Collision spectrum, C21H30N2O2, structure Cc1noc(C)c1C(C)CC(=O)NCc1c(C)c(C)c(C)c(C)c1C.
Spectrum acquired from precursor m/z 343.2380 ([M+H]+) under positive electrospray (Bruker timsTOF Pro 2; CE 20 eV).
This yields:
124.076   5 "C7H10NO+"; 161.133   100 "C12H17+"; 166.087   85 "C9H12NO2+"; 195.113   15 "C10H15N2O2+"; 343.238   6 "C21H31N2O2+"
CCS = 175.0
